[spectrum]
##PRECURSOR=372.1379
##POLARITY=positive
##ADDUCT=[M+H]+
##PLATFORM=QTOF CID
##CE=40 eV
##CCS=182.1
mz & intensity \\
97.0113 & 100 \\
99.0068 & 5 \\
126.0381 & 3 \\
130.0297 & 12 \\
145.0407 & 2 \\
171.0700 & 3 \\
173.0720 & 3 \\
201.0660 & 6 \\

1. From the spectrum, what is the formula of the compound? C19H21N3O3S
2. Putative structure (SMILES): CCn1nc(C(=O)N(CCOC)Cc2cccs2)c2ccccc2c1=O
